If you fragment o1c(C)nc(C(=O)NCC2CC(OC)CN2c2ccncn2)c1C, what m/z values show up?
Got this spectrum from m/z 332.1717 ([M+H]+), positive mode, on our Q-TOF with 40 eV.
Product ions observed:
strong (>30%): 120.0562 [C6H6N3+] 124.0397 [C6H6NO2+] 160.0876 [C9H10N3+] 192.1139 [C10H14N3O+]
medium (5-30%): 82.0293 [C4H4NO+] 82.0655 [C5H8N+] 108.0560 [C5H6N3+] 132.0562 [C7H6N3+] 137.0598 152.0825 [C7H10N3O+] 205.0979 [C11H13N2O2+] 332.1725 [C16H22N5O3+]
weak (<5%): 96.0560 [C4H6N3+] 97.0651 [C6H9O+] 133.0764 [C8H9N2+] 134.0717 [C7H8N3+] 148.0872 [C8H10N3+] 151.0747 235.1199 [C11H15N4O2+] 300.1461 [C15H18N5O2+]
CCS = 179.3
